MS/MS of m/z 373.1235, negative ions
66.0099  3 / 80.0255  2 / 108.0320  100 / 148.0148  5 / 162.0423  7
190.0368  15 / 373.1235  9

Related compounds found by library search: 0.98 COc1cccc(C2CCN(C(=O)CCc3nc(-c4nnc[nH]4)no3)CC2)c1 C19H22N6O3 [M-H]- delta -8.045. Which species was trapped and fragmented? [M-H]-. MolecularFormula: C17H16F2N6O2. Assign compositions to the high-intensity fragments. 190.0368 C7H4N5O2-; 162.0423 C6H4N5O-; 108.0320 C3H2N5-; 66.0099 C2N3-. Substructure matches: amide, benzene ring, pyrrolidine, aryl fluoride. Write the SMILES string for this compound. O=C(CCc1nc(-c2nnc[nH]2)no1)N1CCC(c2c(F)cccc2F)C1. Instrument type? Bruker timsTOF Pro 2. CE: stepped 20/40/60 eV. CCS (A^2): 182.1.
